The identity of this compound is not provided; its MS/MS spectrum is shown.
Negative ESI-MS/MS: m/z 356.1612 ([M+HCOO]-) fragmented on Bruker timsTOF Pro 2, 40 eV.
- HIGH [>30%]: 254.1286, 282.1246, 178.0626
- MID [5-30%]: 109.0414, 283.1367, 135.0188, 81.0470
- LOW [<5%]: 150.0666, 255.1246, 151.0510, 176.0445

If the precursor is [M+HCOO]-, then M = 356.1612 - 44.9982 = 311.1630 Da.
How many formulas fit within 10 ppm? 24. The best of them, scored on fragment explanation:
C18H21N3O2 -1.2 ppm, 100%
C11H21N9S -3.4 ppm, 99%
C11H18FN9O +3.7 ppm, 100%
C16H26NO3P -6.5 ppm, 99%
No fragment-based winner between C18H21N3O2 and C11H18FN9O; C18H21N3O2 is assigned (-1.2 ppm, RDBE 10).
Sub-formulas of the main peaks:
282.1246 C16H16N3O2-, loss of C3H6O2 (methyl acetate or propionic acid)
254.1286 C15H16N3O-, loss of C4H6O3
178.0626 C8H8N3O2-, loss of C11H14O2
150.0666 C7H8N3O-, loss of C12H14O3
Proposed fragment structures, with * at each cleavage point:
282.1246 *C(=O)Nc1c[nH]c(*)c1C(=O)NC1CC(c2ccccc2)C1
254.1286 *Nc1c[nH]c(*)c1C(=O)NC1CC(c2ccccc2)C1
178.0626 *NC(=O)c1c(NC(C)=O)c[nH]c1C
With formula C18H21N3O2, the structure that explains the spectrum is CC(=O)Nc1c[nH]c(C)c1C(=O)NC1CC(c2ccccc2)C1.
